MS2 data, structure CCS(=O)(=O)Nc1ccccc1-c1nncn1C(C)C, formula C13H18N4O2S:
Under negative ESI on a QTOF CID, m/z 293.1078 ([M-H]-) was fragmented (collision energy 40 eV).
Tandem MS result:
over 30%: m/z 159.0674 [C8H7N4-]
5 to 30%: m/z 158.0591 / 209.0390
up to 5%: m/z 116.0387 / 117.0462 / 251.0593 [C10H11N4O2S-] / 293.1072 [C13H17N4O2S-]
CCS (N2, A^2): 165.4
